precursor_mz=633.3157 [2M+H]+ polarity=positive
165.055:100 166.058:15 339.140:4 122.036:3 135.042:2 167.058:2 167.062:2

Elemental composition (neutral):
C16H20N4O3
Assigned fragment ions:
165.055 C9H9O3+
Notes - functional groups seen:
amide, methoxy, benzene ring, piperidine
Suggested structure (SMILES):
COc1cccc(C(=O)N2CCCCC2c2nc[nH]n2)c1OC
Instrument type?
Bruker timsTOF Pro 2
Which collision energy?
60 eV
CCS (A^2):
248.5
